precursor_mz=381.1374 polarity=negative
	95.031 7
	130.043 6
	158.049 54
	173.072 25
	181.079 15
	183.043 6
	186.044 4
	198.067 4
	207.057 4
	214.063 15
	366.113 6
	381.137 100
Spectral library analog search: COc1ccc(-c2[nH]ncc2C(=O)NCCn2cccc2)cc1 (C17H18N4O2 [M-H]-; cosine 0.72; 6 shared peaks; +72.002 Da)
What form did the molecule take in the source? [M-H]-
Monoisotopic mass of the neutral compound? 382.1441
Formula: C20H19FN4O3
Which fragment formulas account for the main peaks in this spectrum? 214.063 C11H8N3O2-; 181.079 C9H10FN2O-; 173.072 C10H9N2O-; 158.049 C9H6N2O-; 95.031 C6H4F-
Structure, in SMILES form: COc1ccc(-c2n[nH]cc2C(=O)NCCNC(=O)c2ccc(F)cc2)cc1
What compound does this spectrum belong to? 4-fluoro-N-(2-{[3-(4-methoxyphenyl)-1H-pyrazol-4-yl]formamido}ethyl)benzamide
Which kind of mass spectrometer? Bruker timsTOF Pro 2
CE: 20/40/60 eV combined
Collision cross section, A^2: 193.2
